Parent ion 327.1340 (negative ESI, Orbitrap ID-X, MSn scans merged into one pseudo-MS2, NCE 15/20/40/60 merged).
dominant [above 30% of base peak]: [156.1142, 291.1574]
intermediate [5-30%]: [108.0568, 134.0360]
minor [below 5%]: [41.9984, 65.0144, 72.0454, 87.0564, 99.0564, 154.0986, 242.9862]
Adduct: [M+Cl]-
Formula: C13H20N6O2
Diagnostic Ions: 41.9984 = cyanate
Smiles: CNC(=O)CN1CCN(C(=O)Nc2ccnnc2C)CC1
